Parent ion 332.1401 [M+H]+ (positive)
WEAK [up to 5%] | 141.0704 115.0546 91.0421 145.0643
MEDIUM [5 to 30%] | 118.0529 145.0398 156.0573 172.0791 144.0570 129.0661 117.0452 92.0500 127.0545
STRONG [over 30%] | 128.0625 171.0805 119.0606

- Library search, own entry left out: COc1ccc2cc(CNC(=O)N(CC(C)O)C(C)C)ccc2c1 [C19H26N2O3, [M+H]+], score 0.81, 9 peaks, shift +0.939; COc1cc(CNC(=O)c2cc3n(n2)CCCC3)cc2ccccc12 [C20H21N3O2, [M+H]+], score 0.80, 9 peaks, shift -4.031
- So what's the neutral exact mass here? 331.1321
- Elemental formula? C20H17N3O2
- Assign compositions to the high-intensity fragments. 171.0805 C12H11O+; 128.0625 C10H8+; 119.0606 C7H7N2+
- Unsaturation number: 14
- Write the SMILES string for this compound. COc1ccc2cc(CNC(=O)c3c[nH]c4ncccc34)ccc2c1
- Which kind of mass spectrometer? Bruker timsTOF Pro 2
- CE: 60 eV
- Collision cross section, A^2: 195.0
